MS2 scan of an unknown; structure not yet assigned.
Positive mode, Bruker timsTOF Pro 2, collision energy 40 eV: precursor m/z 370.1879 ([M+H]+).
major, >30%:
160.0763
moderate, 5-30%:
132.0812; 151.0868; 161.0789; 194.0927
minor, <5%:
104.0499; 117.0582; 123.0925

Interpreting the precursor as [M+H]+ gives M = 370.1879 - 1.0073, i.e. 369.1806 Da.
Filtering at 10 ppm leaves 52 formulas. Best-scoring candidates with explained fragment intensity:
C19H23N5O3 +1.4 ppm, 100%
C16H24FN5O4 -1.6 ppm, 100%
C17H25F2N5S +2.0 ppm, 100%
C17H28N3O4P -3.0 ppm, 100%
C17H20FN9 -5.3 ppm, 100%
Candidates C19H23N5O3 and C17H20FN9 explain the spectrum equally; C19H23N5O3 is correct (+1.4 ppm, RDBE 11).
Explaining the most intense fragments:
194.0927 C9H12N3O2+, loss of C10H12N2O
160.0763 C10H10NO+, loss of C9H14N4O2
151.0868 C8H11N2O+, loss of C11H13N3O2
132.0812 C9H10N+, loss of C10H14N4O3
Substructures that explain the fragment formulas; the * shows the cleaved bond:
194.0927 *C(=O)N1CCC(c2nc(C)no2)CC1
160.0763 *C1CC(=O)N(c2ccccc2)C1
151.0868 *CCC(CC*)c1nc(C)no1
So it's Cc1noc(C2CCN(C(=O)NC3CC(=O)N(c4ccccc4)C3)CC2)n1, which fits C19H23N5O3.
